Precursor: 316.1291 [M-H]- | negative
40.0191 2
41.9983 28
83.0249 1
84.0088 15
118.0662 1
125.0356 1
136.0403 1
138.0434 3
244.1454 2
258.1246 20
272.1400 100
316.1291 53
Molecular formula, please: C16H19N3O4. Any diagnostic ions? 41.9983 = cyanate. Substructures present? carboxylic acid, imide, tertiary amine, urea, benzene ring, piperidine. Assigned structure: c1ccccc1CN1CCC2(CC1)NC(=O)N(CC(=O)O)C2=O. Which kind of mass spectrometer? Orbitrap ID-X, MSn scans merged into one pseudo-MS2. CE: NCE 20/30/40/60 merged.
